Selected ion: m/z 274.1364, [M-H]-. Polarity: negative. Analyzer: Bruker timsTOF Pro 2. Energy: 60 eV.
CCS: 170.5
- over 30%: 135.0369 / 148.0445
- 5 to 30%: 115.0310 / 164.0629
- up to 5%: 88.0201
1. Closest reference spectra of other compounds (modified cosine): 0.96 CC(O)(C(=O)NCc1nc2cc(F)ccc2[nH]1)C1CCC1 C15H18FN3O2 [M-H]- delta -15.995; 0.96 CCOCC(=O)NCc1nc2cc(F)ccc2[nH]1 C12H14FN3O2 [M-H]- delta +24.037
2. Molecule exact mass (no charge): 275.1434
3. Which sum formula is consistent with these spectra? C15H18FN3O
4. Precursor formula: C15H17FN3O-
5. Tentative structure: O=C(CCCC1CC1)NCc1nc2c(F)cccc2[nH]1
6. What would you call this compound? 4-cyclopropyl-N-[(4-fluoro-1H-1,3-benzodiazol-2-yl)methyl]butanamide
